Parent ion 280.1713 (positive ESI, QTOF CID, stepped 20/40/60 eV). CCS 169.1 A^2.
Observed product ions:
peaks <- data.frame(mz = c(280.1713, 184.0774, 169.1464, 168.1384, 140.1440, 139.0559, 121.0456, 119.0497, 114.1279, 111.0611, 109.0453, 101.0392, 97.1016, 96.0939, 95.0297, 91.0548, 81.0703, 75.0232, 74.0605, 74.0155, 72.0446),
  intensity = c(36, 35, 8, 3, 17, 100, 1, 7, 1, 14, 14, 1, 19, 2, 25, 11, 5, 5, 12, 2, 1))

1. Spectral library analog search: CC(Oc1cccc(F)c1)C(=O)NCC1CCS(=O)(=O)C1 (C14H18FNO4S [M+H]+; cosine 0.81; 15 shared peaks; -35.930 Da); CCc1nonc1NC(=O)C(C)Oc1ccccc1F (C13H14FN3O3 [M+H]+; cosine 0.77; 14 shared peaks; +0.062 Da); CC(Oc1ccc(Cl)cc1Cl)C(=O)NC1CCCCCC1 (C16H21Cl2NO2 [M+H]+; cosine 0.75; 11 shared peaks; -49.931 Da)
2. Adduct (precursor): [M+H]+
3. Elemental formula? C16H22FNO2
4. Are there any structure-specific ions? 109.0453 = fluorobenzyl
5. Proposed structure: CC(Oc1ccc(F)cc1)C(=O)NC1CCCCC1C
6. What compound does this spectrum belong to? 2-(4-fluorophenoxy)-N-(2-methylcyclohexyl)propanamide
